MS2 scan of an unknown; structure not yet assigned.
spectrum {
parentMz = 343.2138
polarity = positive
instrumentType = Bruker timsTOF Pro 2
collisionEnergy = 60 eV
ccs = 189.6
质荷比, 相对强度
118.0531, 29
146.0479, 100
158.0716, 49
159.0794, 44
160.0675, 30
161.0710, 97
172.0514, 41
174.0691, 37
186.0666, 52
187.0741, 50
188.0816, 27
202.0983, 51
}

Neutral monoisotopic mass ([M+H]+): 343.2138 - 1.0073 = 342.2065 Da
There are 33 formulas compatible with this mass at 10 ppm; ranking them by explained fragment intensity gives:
C19H26N4O2 +2.8 ppm, 91%
C12H23FN10O +7.3 ppm, 57%
C17H25F3N4 +9.9 ppm, 42%
Selected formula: C19H26N4O2 (error +2.8 ppm, RDBE 9).
Fragment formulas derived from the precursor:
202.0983 C11H12N3O+, loss of C8H15NO
186.0666 C10H8N3O+, loss of C9H19NO
161.0710 C9H9N2O+, loss of C10H18N2O
158.0716 C9H8N3+, loss of C10H19NO2
146.0479 C8H6N2O+, loss of C11H21N2O
Bond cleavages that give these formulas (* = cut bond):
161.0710 *c1ncnc2cccc(OC)c12
146.0479 *Oc1cccc2ncnc(*)c12
Everything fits N1(CC2CCOCC2)CCN(c2ncnc3cccc(OC)c23)CC1, a C19H26N4O2 molecule.
